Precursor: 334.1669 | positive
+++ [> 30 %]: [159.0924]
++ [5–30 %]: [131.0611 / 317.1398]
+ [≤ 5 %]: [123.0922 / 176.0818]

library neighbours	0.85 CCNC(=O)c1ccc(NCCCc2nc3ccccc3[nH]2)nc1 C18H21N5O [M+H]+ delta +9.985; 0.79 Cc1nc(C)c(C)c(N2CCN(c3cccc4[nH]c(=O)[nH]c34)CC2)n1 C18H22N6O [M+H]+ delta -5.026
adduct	[M+H]+
neutral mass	333.1590
formula	C19H19N5O
precursor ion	C19H20N5O+
rdbe	13
smiles	C#CCNC(=O)c1ccc(NCCCc2nc3ccccc3[nH]2)nc1
instrument	Bruker timsTOF Pro 2
collision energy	40 eV
ccs	182.6
